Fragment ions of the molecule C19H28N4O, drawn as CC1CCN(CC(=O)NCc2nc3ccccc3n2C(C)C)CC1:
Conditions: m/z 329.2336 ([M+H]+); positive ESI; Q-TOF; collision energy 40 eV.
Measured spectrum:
112.1130 100 C7H14N+
146.0723 24 C8H8N3+
188.1193 17 C11H14N3+
173.1082 10 C11H13N2+
140.1077 9 C8H14NO+
188.0829 8 C10H10N3O+
131.0614 7 C8H7N2+
